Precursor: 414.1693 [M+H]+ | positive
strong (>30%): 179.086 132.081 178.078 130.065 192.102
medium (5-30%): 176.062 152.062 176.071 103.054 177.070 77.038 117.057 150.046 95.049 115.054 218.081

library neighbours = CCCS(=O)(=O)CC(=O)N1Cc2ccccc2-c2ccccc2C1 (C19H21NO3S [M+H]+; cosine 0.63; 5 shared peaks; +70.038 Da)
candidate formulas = C13H25ClF5N5O2 (+0.8 ppm), C27H24FNS (+1.6 ppm), C26H23NO4 (-1.7 ppm); 66 CHNOPSFCl formulas within 5 ppm
formula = C26H23NO4
precursor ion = C26H24NO4+
fragments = 192.102 C11H14NO2+, 179.086 C14H11+, 178.078 C14H10+, 132.081 C9H10N+, 130.065 C9H8N+
diagnostic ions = 77.038 = phenyl
smiles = O=C(O)CC1Cc2ccccc2CN1C(=O)OCC1c2ccccc2-c2ccccc21
instrument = Orbitrap ID-X, MSn scans merged into one pseudo-MS2
collision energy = NCE 15/20/40/60 merged
